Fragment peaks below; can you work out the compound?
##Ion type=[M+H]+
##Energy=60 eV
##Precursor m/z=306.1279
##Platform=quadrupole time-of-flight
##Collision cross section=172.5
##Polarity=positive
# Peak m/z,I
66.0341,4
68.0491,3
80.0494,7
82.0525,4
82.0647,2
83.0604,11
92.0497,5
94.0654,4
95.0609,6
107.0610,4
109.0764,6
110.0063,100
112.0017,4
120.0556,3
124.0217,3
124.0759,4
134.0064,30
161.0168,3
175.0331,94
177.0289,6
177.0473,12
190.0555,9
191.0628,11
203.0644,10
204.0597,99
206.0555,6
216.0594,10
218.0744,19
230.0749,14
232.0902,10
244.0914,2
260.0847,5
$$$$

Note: [M+H]+ assumed; M = 306.1279 - 1.0073 = 305.1206 Da.
Entry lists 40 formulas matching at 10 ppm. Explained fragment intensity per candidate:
C15H19N3O2S +2.7 ppm, 92%
C13H21FNO4P +4.6 ppm, 59%
C8H16FN9OS +7.8 ppm, 92%
C10H17F2N7S -9.2 ppm, 55%
Coverage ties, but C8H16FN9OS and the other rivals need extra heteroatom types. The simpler C15H19N3O2S is right (+2.7 ppm; RDBE 8).
Which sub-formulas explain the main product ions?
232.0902 C12H14N3S+, loss of C3H6O2 (methyl acetate or propionic acid)
230.0749 C12H12N3S+, loss of C3H8O2
218.0744 C11H12N3S+, loss of C4H8O2
216.0594 C11H10N3S+, loss of C4H10O2
204.0597 C10H10N3S+, loss of C5H10O2
203.0644 C11H11N2S+, loss of C4H9NO2
177.0473 C9H9N2S+, loss of C6H11NO2
175.0331 C9H7N2S+, loss of C6H13NO2
80.0494 C5H6N+, loss of C10H14N2O2S
Fragment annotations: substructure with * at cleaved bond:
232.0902 *CCN(C*)c1cc(C)nc(-c2cccs2)n1
230.0749 *CCN(C*)c1cc(C)nc(-c2cccs2)n1
177.0473 *c1cc(C)nc(-c2cccs2)n1
175.0331 *c1cc(C)nc(-c2cccs2)n1
The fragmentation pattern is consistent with COCC1CN(c2cc(C)nc(-c3cccs3)n2)CCO1, formula C15H19N3O2S.
